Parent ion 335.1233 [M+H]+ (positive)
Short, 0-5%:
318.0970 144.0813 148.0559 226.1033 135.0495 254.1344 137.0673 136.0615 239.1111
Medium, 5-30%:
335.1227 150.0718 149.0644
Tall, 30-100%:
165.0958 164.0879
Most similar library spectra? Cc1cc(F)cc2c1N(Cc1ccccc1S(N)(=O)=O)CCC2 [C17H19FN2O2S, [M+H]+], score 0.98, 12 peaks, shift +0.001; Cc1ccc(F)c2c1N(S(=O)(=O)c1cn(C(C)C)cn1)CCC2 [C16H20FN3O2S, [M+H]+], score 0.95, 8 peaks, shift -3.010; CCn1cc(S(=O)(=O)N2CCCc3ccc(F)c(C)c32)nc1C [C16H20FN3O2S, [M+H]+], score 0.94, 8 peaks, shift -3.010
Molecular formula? C17H19FN2O2S
Composition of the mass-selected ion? C17H20FN2O2S+
Which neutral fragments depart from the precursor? H3N (ammonia) to 318.0970
Molecular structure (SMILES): Cc1cc(F)c2c(c1)CCCN2Cc1ccccc1S(N)(=O)=O
Structure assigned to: 2-[(8-fluoro-6-methyl-1,2,3,4-tetrahydroquinolin-1-yl)methyl]benzene-1-sulfonamide
Which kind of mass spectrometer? Bruker timsTOF Pro 2
Which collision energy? stepped 20/40/60 eV
CCS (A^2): 168.8
